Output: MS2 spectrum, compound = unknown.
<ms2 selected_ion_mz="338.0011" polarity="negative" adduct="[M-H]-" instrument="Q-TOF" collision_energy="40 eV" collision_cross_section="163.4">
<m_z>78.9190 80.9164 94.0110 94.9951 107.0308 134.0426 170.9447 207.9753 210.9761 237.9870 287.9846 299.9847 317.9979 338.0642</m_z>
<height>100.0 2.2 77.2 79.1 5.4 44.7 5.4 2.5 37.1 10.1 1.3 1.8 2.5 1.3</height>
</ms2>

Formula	C12H13BrF3NO2
Smiles	O=C(NCC(CO)Cc1cc(Br)ccc1F)C(F)F
Name	N-{2-[(5-bromo-2-fluorophenyl)methyl]-3-hydroxypropyl}-2,2-difluoroacetamide
